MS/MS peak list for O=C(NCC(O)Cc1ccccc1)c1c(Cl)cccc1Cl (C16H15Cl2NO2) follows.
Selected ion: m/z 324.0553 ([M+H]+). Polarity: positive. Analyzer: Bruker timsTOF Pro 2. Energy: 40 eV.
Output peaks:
91.055/10; 108.984/2; 115.055/18; 117.070/60; 144.961/11;
172.956/100
CCS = 170.1
